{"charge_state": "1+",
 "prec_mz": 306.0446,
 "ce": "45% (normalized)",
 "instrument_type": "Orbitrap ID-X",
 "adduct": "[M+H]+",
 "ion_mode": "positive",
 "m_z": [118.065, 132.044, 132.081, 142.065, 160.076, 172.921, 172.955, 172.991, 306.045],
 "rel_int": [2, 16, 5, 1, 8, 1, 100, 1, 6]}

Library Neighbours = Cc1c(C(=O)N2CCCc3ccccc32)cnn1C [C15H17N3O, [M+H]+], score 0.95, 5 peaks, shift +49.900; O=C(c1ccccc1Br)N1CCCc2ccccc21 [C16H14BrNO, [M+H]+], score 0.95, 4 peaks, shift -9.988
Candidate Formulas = C16H13Cl2NO (-0.3 ppm), C6H11Cl2F2N7O (+1.0 ppm), C13H9FN3O3P (+2.5 ppm); 30 CHNOPSFCl formulas within 5 ppm
Formula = C16H13Cl2NO
Smiles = c1cccc2c1CCCN2C(=O)c1c(Cl)cccc1Cl
